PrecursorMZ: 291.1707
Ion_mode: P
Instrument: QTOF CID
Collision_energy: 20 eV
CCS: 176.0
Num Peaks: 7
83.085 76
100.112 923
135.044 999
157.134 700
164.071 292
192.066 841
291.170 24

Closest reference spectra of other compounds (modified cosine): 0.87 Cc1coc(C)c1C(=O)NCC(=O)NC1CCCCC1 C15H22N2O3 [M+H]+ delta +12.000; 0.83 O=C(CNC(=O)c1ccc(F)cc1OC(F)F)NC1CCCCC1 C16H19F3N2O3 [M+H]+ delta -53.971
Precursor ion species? [M+H]+
If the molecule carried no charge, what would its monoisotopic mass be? 290.1630
Which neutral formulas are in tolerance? C9H22N8OS (-1.1 ppm), C16H22N2O3 (+1.3 ppm), C14H19FN6 (-7.2 ppm); 14 CHNOPSFCl formulas within 10 ppm
Anyone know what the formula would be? C16H22N2O3
The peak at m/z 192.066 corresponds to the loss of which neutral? C6H13N
What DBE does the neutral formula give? 7
What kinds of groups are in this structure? amide, phenol, benzene ring
What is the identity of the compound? N-cyclohexyl-2-[(2-hydroxy-5-methylphenyl)formamido]acetamide
2D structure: Cc1ccc(O)c(C(=O)NCC(=O)NC2CCCCC2)c1
